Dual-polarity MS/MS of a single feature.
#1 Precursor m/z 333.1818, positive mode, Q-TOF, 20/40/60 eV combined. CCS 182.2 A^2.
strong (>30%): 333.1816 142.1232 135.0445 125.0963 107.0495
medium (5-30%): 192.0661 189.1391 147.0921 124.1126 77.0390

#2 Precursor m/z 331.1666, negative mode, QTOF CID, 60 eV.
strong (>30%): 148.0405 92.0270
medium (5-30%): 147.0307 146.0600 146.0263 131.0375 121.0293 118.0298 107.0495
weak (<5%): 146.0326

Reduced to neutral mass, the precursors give 332.1745 from 333.1818 as [M+H]+, 332.1739 from 331.1666 as [M-H]-.
1. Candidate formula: C18H24N2O4
2. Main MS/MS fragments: from the [M-H]- precursor, 148.0405 C8H6NO2-, 146.0263 C8H4NO2-, 131.0375 C8H5NO-, 121.0293 C7H5O2-, 92.0270 C6H4O-
3. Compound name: N-(2-cyclopropyl-3-methyloxolan-3-yl)-2-[(3-methoxyphenyl)formamido]acetamide
4. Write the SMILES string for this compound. COc1cccc(C(=O)NCC(=O)NC2(C)CCOC2C2CC2)c1
